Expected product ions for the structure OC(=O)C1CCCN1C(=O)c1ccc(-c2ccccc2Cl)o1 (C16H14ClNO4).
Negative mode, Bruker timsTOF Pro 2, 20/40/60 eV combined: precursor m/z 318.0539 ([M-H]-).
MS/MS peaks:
strong (>30%): 177.0113 [C10H6ClO-] 274.0648 [C15H13ClNO2-] 318.0546 [C16H13ClNO4-]
medium (5-30%): 162.0563 [C9H8NO2-] 238.0875 [C15H12NO2-]
weak (<5%): 141.0342 [C10H5O-] 142.0426 169.0293 [C11H5O2-]
CCS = 172.3
